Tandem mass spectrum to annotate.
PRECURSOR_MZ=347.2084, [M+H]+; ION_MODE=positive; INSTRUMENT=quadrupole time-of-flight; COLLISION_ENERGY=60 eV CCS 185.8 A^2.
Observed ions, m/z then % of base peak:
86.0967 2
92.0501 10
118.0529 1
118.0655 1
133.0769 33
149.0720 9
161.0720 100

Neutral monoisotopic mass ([M+H]+): 347.2084 - 1.0073 = 346.2011 Da
formula_candidates=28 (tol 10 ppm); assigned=C18H26N4O3; error=+1.8 ppm; rdbe=8
Subformula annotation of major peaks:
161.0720 C9H9N2O+, loss of C9H18N2O2
149.0720 C8H9N2O+, loss of C10H18N2O2
133.0769 C8H9N2+, loss of C10H18N2O3
92.0501 C6H6N+, loss of C12H21N3O3
It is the C18H26N4O3 compound drawn as c1cccc2c1n(C)c(=O)n2CCC(=O)NC(CC(C)C)C(=O)NC.
